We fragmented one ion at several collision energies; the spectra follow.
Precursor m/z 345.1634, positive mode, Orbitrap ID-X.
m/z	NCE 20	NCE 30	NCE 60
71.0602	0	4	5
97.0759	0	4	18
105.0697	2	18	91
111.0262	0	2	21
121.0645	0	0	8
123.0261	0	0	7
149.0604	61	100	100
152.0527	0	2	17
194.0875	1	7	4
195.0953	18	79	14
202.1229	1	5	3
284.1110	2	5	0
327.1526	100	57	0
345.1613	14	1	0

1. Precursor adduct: [M+H]+
2. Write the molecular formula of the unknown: C19H24N2O2S
3. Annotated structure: Cc1cccc(CC(=O)N2CCN(CC(O)c3cccs3)CC2)c1
